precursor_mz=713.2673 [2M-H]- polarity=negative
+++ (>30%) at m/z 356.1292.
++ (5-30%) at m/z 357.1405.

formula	C20H20FNO4
precursor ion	C40H39F2N2O8-
rdbe	11
instrument	Bruker timsTOF Pro 2
collision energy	20 eV
ccs	269.3
